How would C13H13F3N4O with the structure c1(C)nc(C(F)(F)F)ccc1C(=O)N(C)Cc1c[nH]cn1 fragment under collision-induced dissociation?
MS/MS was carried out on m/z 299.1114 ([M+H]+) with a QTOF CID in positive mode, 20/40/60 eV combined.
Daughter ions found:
#Product m/z	int	ion
81.045	100.0	C4H5N2+
219.075	52.8	C9H10F3N2O+
299.112	24.9	C13H14F3N4O+
188.032	16.0	C8H5F3NO+
160.038	14.7	C7H5F3N+
140.031	6.8
110.041	2.9
Ion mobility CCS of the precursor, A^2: 172.1
